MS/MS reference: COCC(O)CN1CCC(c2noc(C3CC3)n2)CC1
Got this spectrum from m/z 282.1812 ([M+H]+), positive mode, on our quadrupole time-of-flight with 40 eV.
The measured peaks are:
mz,intensity,formula
94.0657,191,C6H8N+
96.0814,562,C6H10N+
108.0689,166,C6H8N2+
109.0766,184,C6H9N2+
120.0816,152,C8H10N+
122.0971,580,C8H12N+
123.0940,202,C7H11N2+
126.1034,328,C6H12N3+
163.0874,836,C9H11N2O+
170.1184,753,C9H16NO2+
206.1296,999,C11H16N3O+
250.1561,151,C13H20N3O2+
CCS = 169.9
